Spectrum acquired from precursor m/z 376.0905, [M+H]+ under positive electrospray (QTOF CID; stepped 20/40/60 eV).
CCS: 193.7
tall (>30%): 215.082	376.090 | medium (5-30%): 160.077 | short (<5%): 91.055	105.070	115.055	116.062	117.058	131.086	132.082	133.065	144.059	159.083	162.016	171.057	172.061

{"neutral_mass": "375.0824", "fragments": "215.082 C12H11N2O2+", "formula": "C16H17N5O2S2", "groups": "amide; phenol; thioether; benzene ring; pyrazole", "smiles": "c1cc(C)c(C)c(O)c1-c1cc(C(=O)Nc2nnc(SCC)s2)[nH]n1"}
